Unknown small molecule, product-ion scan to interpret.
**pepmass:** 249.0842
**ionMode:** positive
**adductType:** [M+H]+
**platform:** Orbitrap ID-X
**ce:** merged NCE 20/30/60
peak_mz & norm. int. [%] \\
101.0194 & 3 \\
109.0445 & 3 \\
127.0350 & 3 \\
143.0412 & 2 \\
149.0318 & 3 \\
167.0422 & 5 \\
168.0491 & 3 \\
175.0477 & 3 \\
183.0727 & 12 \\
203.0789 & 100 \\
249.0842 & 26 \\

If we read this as [M+H]+, the neutral should be 249.0842 - 1.0073 = 248.0769 Da.
Of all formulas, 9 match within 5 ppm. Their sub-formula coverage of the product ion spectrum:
C8H8N8O2 -0.4 ppm, 81%
C10H11F3N2O2 -1.4 ppm, 100%
C13H10F2N2O +3.2 ppm, 19%
C11H15F2O2P -3.4 ppm, 96%
C7H12N4O6 +5.0 ppm, 23%
Formula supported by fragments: C10H11F3N2O2, -1.4 ppm, RDBE 5.
Peak-by-peak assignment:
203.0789 C9H10F3N2+, loss of formic acid (or H2O + CO) (CH2O2)
183.0727 C9H9F2N2+, loss of CH3FO2
168.0491 C8H6F2N2+, loss of C2H6FO2
167.0422 C5H6F3N2O+, loss of C5H6O
Confirmed: FC(F)(F)c1cc(C2CC2)n(C(C)C(=O)O)n1 (C10H11F3N2O2).
